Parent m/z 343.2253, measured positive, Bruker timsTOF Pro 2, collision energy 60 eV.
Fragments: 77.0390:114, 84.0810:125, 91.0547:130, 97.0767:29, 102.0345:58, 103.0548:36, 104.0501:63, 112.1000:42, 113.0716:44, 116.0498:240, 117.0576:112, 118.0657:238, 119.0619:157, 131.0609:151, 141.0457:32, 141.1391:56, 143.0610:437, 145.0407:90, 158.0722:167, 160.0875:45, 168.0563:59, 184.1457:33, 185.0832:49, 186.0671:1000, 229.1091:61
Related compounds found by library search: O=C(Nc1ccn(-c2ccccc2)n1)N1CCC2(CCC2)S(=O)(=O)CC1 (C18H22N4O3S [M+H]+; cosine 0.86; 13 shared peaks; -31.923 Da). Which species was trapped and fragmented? [M+H]+. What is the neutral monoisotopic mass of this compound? 342.2168. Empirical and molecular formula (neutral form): C18H26N6O. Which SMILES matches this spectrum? CCN1CCN(CCNC(=O)Nc2ccn(-c3ccccc3)n2)CC1.
